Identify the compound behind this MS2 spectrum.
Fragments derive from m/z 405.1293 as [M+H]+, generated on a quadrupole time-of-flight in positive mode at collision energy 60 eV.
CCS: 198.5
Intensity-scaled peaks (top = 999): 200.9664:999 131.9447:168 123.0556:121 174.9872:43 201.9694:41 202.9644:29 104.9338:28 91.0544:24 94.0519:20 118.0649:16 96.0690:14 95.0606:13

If [M+H]+ is correct, the neutral compound is 405.1293 - 1.0073 = 404.1220 Da.
Elemental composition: C19H25BrN4O, +2.1 ppm, RDBE 9.
Peak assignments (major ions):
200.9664 C6H6BrN2O+, loss of C13H20N2
174.9872 C5H8BrN2+, loss of C14H18N2O
123.0556 C6H7N2O+, loss of C13H19BrN2
Interpreted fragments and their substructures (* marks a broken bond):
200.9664 *C(=O)c1c(Br)c(C)nn1C
174.9872 *c1c(Br)c(C)nn1C
123.0556 *C(=O)c1c(*)c(C)nn1C
Structure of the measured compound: 4-bromo-1,3-dimethyl-N-({4-[(piperidin-1-yl)methyl]phenyl}methyl)-1H-pyrazole-5-carboxamide, C19H25BrN4O, Cc1nn(C)c(C(=O)NCc2ccc(CN3CCCCC3)cc2)c1Br.
